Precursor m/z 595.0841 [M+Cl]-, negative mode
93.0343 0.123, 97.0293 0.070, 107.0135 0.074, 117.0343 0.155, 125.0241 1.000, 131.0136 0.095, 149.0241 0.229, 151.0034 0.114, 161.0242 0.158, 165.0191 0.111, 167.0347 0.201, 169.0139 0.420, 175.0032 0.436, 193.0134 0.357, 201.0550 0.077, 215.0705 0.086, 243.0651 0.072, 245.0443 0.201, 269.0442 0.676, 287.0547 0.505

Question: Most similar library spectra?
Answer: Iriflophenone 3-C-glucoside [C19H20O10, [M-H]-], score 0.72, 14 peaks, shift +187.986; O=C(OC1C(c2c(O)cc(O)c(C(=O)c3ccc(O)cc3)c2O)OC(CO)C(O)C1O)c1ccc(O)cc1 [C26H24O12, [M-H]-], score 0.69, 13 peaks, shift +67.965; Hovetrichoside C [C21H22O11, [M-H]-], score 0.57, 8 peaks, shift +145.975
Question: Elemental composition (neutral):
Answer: C26H24O14
Question: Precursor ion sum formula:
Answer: C26H24ClO14-
Question: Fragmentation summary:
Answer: 193.0134 C9H5O5-, 175.0032 C9H3O4-, 169.0139 C7H5O5-, 149.0241 C8H5O3-, 125.0241 C6H5O3-
Question: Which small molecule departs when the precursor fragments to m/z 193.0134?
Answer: C17H19ClO9
Question: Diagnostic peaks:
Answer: 169.0139 = gallate
Question: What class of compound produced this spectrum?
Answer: Organic oxygen compounds > Organooxygen compounds > Carbohydrates and carbohydrate conjugates
Question: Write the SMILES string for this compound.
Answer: O=C(OC1C(c2c(O)cc(O)c(C(=O)c3ccc(O)cc3)c2O)OC(CO)C(O)C1O)c1cc(O)c(O)c(O)c1
Question: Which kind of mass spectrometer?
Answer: Orbitrap ID-X
Question: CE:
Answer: NCE 60
